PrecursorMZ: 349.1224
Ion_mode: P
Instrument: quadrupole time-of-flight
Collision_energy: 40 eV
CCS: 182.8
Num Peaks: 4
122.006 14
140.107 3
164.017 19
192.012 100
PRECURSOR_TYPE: [M+H]+. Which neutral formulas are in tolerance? C17H18ClFN4O (-0.6 ppm), C17H20N2O4S (+2.1 ppm), C14H27ClF2OS2 (-2.5 ppm), C9H19ClF2N6O4 (+7.7 ppm); 93 CHNOPSFCl formulas within 10 ppm. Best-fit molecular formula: C17H20N2O4S. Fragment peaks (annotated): 192.012 C9H6NO2S+; 164.017 C8H6NOS+; 122.006 C6H4NS+. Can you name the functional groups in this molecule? carboxylic acid, amide, lactam, thioether, benzene ring, piperidine. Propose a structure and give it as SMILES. C1CCCN(C(=O)c2ccc3c(c2)NC(=O)CS3)C1CCC(=O)O.
